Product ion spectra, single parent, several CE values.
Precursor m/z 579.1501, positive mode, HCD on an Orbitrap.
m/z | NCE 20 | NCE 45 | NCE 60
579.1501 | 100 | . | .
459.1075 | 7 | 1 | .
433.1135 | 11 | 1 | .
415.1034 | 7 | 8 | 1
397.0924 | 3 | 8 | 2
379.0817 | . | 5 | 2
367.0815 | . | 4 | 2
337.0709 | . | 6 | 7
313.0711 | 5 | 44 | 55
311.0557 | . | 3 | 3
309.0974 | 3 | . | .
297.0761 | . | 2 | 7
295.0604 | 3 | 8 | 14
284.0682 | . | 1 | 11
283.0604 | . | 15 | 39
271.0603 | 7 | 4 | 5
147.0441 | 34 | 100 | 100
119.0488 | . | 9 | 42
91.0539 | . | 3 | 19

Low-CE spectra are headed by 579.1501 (C30H27O12+); high-CE spectra are headed by 147.0441 (C9H7O2+).
adduct	[M+H]+
fragments	433.1135 C21H21O10+; 313.0711 C17H13O6+; 295.0604 C17H11O5+; 284.0682 C16H12O5+; 283.0604 C16H11O5+; 147.0441 C9H7O2+; 119.0488 C8H7O+; 91.0539 C7H7+
formula	C30H26O12
class	Phenylpropanoids and polyketides > Flavonoids
np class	Shikimates and Phenylpropanoids / Flavonoids / Flavones
smiles	c1c(O)c(C2OC(CO)C(O)C(O)C2OC(=O)C=Cc2ccc(O)cc2)c2oc(-c3ccc(O)cc3)cc(=O)c2c1O
name	Vitexin 2''-O-p-coumarate
